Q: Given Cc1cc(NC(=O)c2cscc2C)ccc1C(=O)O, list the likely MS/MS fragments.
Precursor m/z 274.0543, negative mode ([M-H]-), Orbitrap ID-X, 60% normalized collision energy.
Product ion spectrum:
{"mz": [41.9981,56.9800,97.0112,106.0657,132.0449], "rel": [4,44,100,3,7]}
